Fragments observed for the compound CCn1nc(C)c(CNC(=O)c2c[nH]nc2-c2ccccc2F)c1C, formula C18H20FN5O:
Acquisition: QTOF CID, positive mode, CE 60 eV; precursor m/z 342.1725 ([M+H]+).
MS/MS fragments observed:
m/e Intensity Ion
68.051 7
82.066 2
94.066 3
97.077 5 C5H9N2+
108.069 5
109.077 100
125.108 4 C7H13N2+
133.046 6
134.041 8
137.108 20
162.035 14
189.046 25 C10H6FN2O+
CCS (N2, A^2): 181.6
